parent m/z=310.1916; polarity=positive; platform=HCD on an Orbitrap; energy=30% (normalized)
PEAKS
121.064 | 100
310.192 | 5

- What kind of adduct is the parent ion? [M+H]+
- Candidate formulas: C19H23N3O (+0.7 ppm), C9H21F2N9O (+2.0 ppm), C11H27N5O3S (+2.8 ppm), C16H24FN3O2 (-3.0 ppm), C14H23F4N3 (+4.9 ppm); 7 CHNOPSFCl formulas within 5 ppm
- what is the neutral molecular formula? C19H23N3O
- Major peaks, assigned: 121.064 C8H9O+
- Identify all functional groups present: methoxy; benzene ring; imidazole
- Report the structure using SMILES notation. CCCCn1c(NCc2ccc(OC)cc2)nc2ccccc21
